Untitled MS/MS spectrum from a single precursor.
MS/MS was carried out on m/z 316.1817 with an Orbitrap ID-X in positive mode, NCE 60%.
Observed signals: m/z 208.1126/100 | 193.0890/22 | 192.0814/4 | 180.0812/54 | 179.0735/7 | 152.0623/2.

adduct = [M+H]+
formula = C21H21N3
smiles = CCn1c2ccccc2c2cc(CNCc3ccccn3)ccc21
name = cmp-5
